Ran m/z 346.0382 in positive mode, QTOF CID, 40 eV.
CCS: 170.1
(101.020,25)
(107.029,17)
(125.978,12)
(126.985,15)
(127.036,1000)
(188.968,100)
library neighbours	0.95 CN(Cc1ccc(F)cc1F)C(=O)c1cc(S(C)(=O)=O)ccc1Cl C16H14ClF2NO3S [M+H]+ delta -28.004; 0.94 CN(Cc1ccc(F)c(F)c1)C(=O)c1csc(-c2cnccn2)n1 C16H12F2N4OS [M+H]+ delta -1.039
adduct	[M+H]+
neutral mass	345.0305
candidate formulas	C14H13F2NO3S2 (+1.3 ppm), C11H18Cl2FN3S2 (+1.7 ppm), C10H12F4N3O2PS (-4.3 ppm); 108 CHNOPSFCl formulas within 10 ppm
formula	C14H13F2NO3S2
fragments	188.968 C6H5O3S2+, 127.036 C7H5F2+
rdbe	8
smiles	CN(Cc1ccc(F)c(F)c1)C(=O)c1sccc1S(C)(=O)=O
name	N-[(3,4-difluorophenyl)methyl]-3-methanesulfonyl-N-methylthiophene-2-carboxamide
